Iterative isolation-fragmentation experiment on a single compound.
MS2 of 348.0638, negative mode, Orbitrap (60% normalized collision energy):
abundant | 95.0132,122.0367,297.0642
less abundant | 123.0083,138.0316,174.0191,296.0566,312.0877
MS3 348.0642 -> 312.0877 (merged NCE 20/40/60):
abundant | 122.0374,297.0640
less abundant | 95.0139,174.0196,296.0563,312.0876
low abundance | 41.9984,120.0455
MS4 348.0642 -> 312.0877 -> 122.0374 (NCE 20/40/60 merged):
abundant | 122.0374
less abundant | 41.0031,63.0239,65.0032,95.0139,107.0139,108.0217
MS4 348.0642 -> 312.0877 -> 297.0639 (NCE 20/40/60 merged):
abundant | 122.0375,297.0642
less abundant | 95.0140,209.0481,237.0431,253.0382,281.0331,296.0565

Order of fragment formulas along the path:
C17H15ClNO5- -(ClH)-> C17H14NO5- -(C10H8NO3)-> C7H6O2-
C17H15ClNO5- -(ClH)-> C17H14NO5- -(CH3)-> C16H11NO5-
ADDUCT: [M+Cl]-
FORMULA: C17H15NO5
CLASS: Organoheterocyclic compounds > Isocoumarans
NAME: 3,5-dimethoxy-N-(1-oxo-1,3-dihydro-2-benzofuran-5-yl)benzamide
SMILES: COc1cc(OC)cc(C(=O)Nc2ccc3c(c2)COC3=O)c1
